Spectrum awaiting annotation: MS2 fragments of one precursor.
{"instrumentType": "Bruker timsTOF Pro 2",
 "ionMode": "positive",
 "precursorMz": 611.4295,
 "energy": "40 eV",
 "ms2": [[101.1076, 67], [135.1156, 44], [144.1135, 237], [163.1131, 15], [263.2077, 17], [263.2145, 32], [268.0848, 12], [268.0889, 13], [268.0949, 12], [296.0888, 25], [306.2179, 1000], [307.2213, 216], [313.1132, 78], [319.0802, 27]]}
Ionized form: [2M+H]+. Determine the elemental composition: C17H27N3O2. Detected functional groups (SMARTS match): amide, urea. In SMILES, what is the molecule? O=C(C1C2CC3CC(C2)CC1C3)N1CCCN(C(N)=O)CC1.
